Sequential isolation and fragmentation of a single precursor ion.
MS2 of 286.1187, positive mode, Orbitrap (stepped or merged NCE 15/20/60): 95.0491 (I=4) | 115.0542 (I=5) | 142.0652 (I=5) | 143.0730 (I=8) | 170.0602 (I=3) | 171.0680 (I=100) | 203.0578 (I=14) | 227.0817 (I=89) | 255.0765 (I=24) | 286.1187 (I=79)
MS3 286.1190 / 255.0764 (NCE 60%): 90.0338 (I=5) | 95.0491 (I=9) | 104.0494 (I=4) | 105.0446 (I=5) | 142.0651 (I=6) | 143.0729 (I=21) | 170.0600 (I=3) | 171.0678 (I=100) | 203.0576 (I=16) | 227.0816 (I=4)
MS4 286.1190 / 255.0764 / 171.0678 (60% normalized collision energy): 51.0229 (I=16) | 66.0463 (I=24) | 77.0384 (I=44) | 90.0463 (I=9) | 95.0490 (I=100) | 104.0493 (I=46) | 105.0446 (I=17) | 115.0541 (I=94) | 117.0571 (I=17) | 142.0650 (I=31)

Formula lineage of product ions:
C15H16N3O3+, minus CH5N gives C14H11N2O3+, minus C3H2NO2 gives C11H9NO+
Q: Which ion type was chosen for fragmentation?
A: [M+H]+
Q: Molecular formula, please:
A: C15H15N3O3
Q: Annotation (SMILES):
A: CNC(=O)CNC(=O)c1ccnc(Oc2ccccc2)c1
